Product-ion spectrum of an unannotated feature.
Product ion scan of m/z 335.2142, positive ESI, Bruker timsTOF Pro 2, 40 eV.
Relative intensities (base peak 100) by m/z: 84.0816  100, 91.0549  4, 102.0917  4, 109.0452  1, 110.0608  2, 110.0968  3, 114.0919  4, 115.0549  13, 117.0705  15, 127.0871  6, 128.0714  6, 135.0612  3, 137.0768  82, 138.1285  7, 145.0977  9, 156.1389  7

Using [M+H]+, the arithmetic 335.2142 - 1.0073 gives 334.2069 Da for M.
We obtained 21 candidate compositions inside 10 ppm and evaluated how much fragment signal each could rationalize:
C12H27FN8S +1.7 ppm, 74%
C19H27FN2O2 +3.8 ppm, 100%
C14H25F3N6 -7.0 ppm, 74%
C22H26N2O +7.2 ppm, 62%
C12H24F2N8O +8.4 ppm, 83%
With C19H27FN2O2, the peak at m/z 128.0714 becomes C6H10NO2+; with C12H24F2N8O it stays unassigned.
Most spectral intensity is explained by C19H27FN2O2; it sits at +3.8 ppm with RDBE 7.
Formulas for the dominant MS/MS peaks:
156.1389 C9H18NO+, loss of C10H10FNO
145.0977 C6H13N2O2+, loss of C13H15F
138.1285 C9H16N+, loss of C10H12FNO2
137.0768 C9H10F+, loss of C10H18N2O2
84.0816 C5H10N+, loss of C14H18FNO2; tetrahydropyridinium (piperidine type)
Assign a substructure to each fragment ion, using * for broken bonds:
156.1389 *N1CCCC(OC2CCC2)C1
145.0977 *NC(=O)N1CCCC(O*)C1
137.0768 *C(C)c1ccc(F)c(C)c1
84.0816 *C1CCCN(*)C1
Correct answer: Cc1cc(C(C)NC(=O)N2CCCC(OC3CCC3)C2)ccc1F with formula C19H27FN2O2
